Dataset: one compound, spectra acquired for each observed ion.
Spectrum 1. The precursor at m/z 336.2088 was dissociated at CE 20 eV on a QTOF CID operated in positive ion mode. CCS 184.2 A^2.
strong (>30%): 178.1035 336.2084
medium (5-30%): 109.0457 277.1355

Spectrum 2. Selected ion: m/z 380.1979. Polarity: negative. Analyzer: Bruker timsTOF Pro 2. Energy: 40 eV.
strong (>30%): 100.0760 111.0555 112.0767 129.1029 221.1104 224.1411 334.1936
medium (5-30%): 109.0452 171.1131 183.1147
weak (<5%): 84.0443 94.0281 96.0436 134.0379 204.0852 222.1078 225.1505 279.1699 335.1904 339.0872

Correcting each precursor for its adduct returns 335.2015 from 336.2088 as [M+H]+, 335.1997 from 380.1979 as [M+HCOO]-.
Empirical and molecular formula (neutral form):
C18H26FN3O2
Major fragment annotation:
from the [M+HCOO]- precursor, 334.1936 C18H25FN3O2-; 221.1104 C12H14FN2O-; 129.1029 C6H13N2O-; 112.0767 C6H10NO-; 100.0760 C5H10NO-
Give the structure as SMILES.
CC(C)NC(=O)CCNC(=O)C1CCCN1Cc1ccc(F)cc1
